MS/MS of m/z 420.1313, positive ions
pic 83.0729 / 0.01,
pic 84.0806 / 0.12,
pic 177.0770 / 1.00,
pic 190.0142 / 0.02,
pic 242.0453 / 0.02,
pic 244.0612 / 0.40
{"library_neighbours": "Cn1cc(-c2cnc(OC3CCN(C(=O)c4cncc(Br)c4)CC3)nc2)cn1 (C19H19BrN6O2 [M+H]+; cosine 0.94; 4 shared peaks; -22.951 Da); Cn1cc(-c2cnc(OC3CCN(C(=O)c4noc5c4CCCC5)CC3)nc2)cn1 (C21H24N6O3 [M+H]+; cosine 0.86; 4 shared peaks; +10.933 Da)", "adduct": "[M+H]+", "neutral_mass": "419.1239", "candidate_formulas": "C16H20F3N5O3S (+0.3 ppm), C18H26FNO5S2 (+0.9 ppm), C15H22ClF4N3O4 (+1.3 ppm), C15H27F2NO6S2 (-1.8 ppm), C15H19F2N5O7 (-2.9 ppm); 88 CHNOPSFCl formulas within 5 ppm", "formula": "C16H20F3N5O3S", "fragments": "244.0612 C8H13F3NO2S+, 177.0770 C8H9N4O+, 84.0806 C5H10N+", "smiles": "Cn1cc(-c2cnc(OC3CCN(S(=O)(=O)CCC(F)(F)F)CC3)nc2)cn1", "name": "5-(1-methyl-1H-pyrazol-4-yl)-2-{[1-(3,3,3-trifluoropropanesulfonyl)piperidin-4-yl]oxy}pyrimidine", "instrument": "Orbitrap ID-X", "collision_energy": "NCE 30"}
